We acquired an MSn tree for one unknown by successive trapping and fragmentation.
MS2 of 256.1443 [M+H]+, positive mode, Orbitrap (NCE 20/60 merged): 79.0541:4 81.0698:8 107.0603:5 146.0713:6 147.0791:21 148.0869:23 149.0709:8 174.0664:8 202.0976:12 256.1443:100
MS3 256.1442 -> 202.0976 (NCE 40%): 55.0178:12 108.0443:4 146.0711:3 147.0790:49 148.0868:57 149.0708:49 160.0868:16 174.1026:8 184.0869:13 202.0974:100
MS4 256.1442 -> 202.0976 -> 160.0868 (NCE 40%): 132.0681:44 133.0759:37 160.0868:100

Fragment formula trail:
C15H18N3O+ -(C4H6)-> C11H12N3O+ -(C2H2O)-> C9H10N3+
Which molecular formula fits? C15H17N3O. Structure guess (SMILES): Cc1nc2ccc(NC(=O)C3CC4CC4C3)cc2[nH]1.
